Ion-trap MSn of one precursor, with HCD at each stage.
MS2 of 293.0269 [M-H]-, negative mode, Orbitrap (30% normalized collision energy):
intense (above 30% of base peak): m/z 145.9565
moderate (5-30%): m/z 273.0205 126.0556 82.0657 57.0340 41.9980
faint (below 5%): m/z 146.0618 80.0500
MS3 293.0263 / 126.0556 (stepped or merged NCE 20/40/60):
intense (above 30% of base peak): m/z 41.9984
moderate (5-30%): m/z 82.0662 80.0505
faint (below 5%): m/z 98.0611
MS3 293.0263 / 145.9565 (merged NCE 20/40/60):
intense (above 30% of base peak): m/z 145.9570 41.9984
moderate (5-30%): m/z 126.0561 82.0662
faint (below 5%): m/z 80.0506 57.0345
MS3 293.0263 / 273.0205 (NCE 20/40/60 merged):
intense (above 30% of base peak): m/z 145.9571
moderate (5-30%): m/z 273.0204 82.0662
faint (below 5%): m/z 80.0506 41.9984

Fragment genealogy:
C11H12Cl2FN2O2-, minus C5H4Cl2FN gives C6H8NO2-
C11H12Cl2FN2O2-, minus C6H10FNO2 gives C5H2Cl2N-
C11H12Cl2FN2O2-, minus FH gives C11H11Cl2N2O2-
{"formula": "C11H13Cl2FN2O2", "smiles": "C(F)(CNC(=O)c1cnc(Cl)cc1Cl)C(C)(C)O", "name": "(R)-4,6-DICHLORO-N-(2-FLUORO-3-HYDROXY-3-METHYLBUTYL)NICOTINAMIDE"}
